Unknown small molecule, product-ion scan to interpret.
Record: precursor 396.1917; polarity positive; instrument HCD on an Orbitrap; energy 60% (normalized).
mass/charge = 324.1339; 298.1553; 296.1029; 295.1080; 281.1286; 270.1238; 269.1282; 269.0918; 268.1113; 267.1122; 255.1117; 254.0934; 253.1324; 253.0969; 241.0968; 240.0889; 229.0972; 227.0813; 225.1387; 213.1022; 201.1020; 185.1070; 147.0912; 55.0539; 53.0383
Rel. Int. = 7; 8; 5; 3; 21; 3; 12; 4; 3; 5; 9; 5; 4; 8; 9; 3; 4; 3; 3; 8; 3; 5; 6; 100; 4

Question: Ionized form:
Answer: [M+H]+
Question: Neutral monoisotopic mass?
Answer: 395.1845
Question: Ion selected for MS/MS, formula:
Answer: C22H26N3O4+
Question: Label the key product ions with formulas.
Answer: 281.1286 C17H17N2O2+; 269.1282 C16H17N2O2+; 255.1117 C15H15N2O2+; 241.0968 C14H13N2O2+; 55.0539 C4H7+
Question: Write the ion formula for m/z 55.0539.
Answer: C4H7+
Question: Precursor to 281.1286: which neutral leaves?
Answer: C5H9NO2
Question: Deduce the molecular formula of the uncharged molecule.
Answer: C22H25N3O4
Question: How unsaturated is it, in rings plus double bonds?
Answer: 12
Question: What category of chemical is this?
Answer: Organoheterocyclic compounds > Pyridines and derivatives > Phenylpyridines
Question: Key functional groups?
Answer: phenol; secondary amine; carbamate; benzene ring; pyridine; piperidine
Question: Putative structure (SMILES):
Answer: O=C1Nc2nc(-c3c(O)cccc3OCC3CC3)cc(C3CCCNC3)c2CO1
